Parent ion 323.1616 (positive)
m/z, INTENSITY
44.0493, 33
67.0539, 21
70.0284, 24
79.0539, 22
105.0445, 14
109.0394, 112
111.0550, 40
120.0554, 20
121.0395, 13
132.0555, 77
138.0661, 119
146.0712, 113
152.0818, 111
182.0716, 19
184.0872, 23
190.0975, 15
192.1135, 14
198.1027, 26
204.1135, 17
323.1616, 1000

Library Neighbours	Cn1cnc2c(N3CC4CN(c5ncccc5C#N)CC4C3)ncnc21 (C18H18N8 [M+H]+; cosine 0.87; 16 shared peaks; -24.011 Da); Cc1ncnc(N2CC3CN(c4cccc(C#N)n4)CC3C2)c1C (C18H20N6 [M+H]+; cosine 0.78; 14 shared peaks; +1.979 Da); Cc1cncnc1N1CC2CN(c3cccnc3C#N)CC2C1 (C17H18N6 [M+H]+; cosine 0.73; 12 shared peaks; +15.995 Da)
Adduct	[M+H]+
Neutral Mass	322.1542
Formula	C17H18N6O
Fragments	152.0818 C7H10N3O+; 146.0712 C8H8N3+; 138.0661 C6H8N3O+; 132.0555 C7H6N3+; 109.0394 C5H5N2O+
Name	6-[5-(4-methoxypyrimidin-2-yl)-octahydropyrrolo[3,4-c]pyrrol-2-yl]pyridine-3-carbonitrile
Smiles	COc1ccnc(N2CC3CN(c4ccc(C#N)cn4)CC3C2)n1
Instrument	Orbitrap ID-X
Collision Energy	merged NCE 20/60
